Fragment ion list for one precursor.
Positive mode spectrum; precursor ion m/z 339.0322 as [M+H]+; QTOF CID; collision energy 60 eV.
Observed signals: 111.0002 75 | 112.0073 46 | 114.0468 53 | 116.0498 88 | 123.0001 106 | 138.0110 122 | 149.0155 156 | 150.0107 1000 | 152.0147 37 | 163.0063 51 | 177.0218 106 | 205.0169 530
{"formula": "C13H11ClN4O3S", "name": "5-[3-(4-chlorophenyl)-1H-pyrazol-5-yl]-3-(methanesulfonylmethyl)-1,2,4-oxadiazole", "smiles": "CS(=O)(=O)Cc1noc(-c2cc(-c3ccc(Cl)cc3)n[nH]2)n1"}
